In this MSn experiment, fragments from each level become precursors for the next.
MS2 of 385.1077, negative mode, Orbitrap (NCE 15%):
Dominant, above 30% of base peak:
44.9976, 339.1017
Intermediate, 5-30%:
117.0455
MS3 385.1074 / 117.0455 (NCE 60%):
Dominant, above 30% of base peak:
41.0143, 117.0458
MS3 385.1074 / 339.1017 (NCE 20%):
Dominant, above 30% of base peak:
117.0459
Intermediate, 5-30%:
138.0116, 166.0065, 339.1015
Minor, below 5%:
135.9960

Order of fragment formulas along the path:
C19H18ClN4O3-, minus C12H13ClN2O3 gives C7H5N2-
C19H18ClN4O3-, minus CH2O2 gives C18H16ClN4O-
- How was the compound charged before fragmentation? [M+HCOO]-
- Predicted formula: C18H17ClN4O
- 2D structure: O=C(NCc1ccc(Cl)cc1)N1CC(n2cnc3ccccc32)C1
